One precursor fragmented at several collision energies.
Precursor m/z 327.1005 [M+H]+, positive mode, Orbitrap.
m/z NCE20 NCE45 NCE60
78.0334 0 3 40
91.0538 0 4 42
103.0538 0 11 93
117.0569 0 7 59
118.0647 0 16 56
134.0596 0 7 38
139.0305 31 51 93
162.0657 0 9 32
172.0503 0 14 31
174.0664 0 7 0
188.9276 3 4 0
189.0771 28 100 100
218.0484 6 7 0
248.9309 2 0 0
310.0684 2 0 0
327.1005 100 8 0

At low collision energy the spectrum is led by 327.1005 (C17H16ClN4O+); at high energy, 189.0771 (C9H9N4O+) takes over.
Which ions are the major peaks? 189.0771 C9H9N4O+; 172.0503 C9H6N3O+; 139.0305 C8H8Cl+; 134.0596 C8H8NO+; 118.0647 C8H8N+; 117.0569 C8H7N+; 103.0538 C8H7+; 91.0538 C7H7+. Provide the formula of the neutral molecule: C17H15ClN4O. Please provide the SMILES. CC(NC(=O)c1ccc(-n2cccn2)nc1)c1ccc(Cl)cc1.
